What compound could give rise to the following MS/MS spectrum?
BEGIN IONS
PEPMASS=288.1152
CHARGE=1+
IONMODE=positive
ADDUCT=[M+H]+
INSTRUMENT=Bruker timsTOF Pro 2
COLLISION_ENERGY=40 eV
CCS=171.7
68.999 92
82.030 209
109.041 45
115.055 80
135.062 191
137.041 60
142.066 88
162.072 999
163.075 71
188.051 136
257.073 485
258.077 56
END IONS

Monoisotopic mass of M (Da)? 287.1070. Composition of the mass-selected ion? C15H15FN3O2+. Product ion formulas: 257.073 C14H10FN2O2+; 135.062 C9H8F+. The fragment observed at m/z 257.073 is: C14H10FN2O2+. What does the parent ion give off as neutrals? CH5N (methylamine) to 257.073. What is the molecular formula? C15H14FN3O2. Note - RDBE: 10. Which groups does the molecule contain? amide, benzene ring, pyrimidine, aryl fluoride. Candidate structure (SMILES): CNC(=O)c1cnc(C=Cc2ccc(F)c(C)c2)[nH]c1=O.
